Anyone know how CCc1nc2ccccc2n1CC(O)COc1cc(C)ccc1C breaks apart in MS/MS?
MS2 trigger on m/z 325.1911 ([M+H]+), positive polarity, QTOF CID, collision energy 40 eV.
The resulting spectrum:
105.071 = 12
119.061 = 3
121.065 = 5
131.061 = 4
132.069 = 9
133.102 = 8
135.081 = 6
145.077 = 65
146.084 = 61
147.092 = 69
157.077 = 6
159.092 = 100
160.100 = 91
175.087 = 53
187.124 = 36
189.103 = 2
203.118 = 6
325.193 = 13
CCS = 181.0
